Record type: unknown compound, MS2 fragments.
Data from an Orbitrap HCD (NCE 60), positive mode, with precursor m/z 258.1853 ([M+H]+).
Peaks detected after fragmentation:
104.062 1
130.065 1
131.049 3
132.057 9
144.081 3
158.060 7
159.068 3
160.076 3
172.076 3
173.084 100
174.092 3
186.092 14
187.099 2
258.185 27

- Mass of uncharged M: 257.1780
- Note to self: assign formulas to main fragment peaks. 186.092 C12H12NO+, 173.084 C11H11NO+, 158.060 C10H8NO+
- What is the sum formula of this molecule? C17H23NO
- Rings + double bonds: 7
- Substance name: Schinifoline
- What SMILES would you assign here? C(CCC)CCCc1cc(=O)c2ccccc2n1C
- Family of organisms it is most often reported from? Rutaceae
